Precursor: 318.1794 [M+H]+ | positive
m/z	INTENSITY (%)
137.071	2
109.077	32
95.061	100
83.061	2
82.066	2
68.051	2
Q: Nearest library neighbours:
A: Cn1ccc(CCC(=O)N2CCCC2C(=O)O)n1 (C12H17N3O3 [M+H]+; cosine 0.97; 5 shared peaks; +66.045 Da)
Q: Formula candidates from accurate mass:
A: C10H20FN9O2 (-0.9 ppm), C15H22F3N3O (+2.0 ppm), C9H25ClFN7O2 (-6.6 ppm); 23 CHNOPSFCl formulas within 10 ppm
Q: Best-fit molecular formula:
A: C15H22F3N3O
Q: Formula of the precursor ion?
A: C15H23F3N3O+
Q: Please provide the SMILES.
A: Cn1ccc(CCC(=O)NC2CCCCC2CC(F)(F)F)n1
Q: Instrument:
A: Bruker timsTOF Pro 2
Q: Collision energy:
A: 60 eV
Q: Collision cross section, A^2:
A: 171.8
